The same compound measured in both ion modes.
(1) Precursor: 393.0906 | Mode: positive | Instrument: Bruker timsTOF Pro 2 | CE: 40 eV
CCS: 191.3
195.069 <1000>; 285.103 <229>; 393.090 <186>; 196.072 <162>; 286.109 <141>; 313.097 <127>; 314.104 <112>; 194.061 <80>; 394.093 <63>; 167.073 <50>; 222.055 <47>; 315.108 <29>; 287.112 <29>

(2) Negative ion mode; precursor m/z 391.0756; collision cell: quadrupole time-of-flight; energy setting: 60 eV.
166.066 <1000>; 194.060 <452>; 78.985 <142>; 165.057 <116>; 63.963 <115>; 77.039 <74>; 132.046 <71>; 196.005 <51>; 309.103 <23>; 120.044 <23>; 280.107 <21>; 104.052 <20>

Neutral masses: 392.0833 from 393.0906 as [M+H]+; 392.0829 from 391.0756 as [M-H]-.
Formula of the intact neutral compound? C21H16N2O4S. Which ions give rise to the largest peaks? from the [M-H]- precursor, 194.060 C13H8NO-, 166.066 C12H8N-, 78.985 CH3O2S-, 77.039 C6H5-, 63.963 O2S-. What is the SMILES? CS(=O)(=O)c1ccccc1NC(=O)c1cc(-c2ccco2)nc2ccccc12. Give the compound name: 2-(furan-2-yl)-N-(2-methanesulfonylphenyl)quinoline-4-carboxamide.
